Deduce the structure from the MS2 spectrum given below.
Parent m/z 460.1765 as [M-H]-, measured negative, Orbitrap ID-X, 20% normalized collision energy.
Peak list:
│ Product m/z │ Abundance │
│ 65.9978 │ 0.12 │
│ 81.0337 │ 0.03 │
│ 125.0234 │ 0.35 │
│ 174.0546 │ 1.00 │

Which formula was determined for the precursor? C27H26NO6-. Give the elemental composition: C27H27NO6. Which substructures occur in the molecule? ester; benzene ring. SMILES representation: CCCCOc1ccccc1C1C(C(=O)OCc2ccccc2)=C(N)Oc2cc(C)oc(=O)c21.
